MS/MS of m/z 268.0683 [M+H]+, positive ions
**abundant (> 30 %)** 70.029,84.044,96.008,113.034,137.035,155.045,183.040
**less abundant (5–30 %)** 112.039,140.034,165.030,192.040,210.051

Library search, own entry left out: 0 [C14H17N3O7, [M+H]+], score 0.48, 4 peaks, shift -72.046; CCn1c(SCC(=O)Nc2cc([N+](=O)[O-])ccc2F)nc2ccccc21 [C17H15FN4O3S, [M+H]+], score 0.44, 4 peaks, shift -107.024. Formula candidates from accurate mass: C8H15FN3O2PS (+1.4 ppm), C9H9N5O5 (+2.5 ppm), C9H17NO4S2 (+4.2 ppm), C6H13ClF3N3O3 (+4.8 ppm); 14 CHNOPSFCl formulas within 5 ppm. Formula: C9H9N5O5. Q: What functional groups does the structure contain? alcohol; pyrimidine. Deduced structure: [N-]=[N+]=NC1(CO)OC2C(Oc3nc(=O)ccn32)C1O. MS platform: Orbitrap ID-X. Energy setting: NCE 15/20/60 merged.
